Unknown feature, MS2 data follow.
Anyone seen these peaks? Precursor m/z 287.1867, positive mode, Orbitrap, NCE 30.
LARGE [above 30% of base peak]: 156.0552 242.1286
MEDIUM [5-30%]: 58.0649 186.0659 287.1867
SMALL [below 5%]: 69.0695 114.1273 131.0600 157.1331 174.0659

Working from [M+H]+: M = 287.1867 - 1.0073 = 286.1794 Da.
Even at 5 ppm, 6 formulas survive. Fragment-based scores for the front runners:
C16H22N4O +0.2 ppm, 100%
C8H24ClFN8 -0.8 ppm, 75%
C16H30S2 +1.9 ppm, 1%
C13H23FN4O2 -3.8 ppm, 72%
C11H22F4N4 +4.8 ppm, 9%
Fragment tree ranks C16H22N4O first (+0.2 ppm, RDBE 8).
Diagnostic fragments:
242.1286 C14H16N3O+, loss of dimethylamine or ethylamine (C2H7N)
186.0659 C10H8N3O+, loss of C6H15N
157.1331 C8H17N2O+, loss of C8H6N2
156.0552 C9H6N3+, loss of C7H17NO
58.0649 C3H8N+, loss of C13H15N3O; dimethyliminium
Identified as CC(C)C(CN(C)C)NC(=O)c1nncc2ccccc12 (molecular formula C16H22N4O).
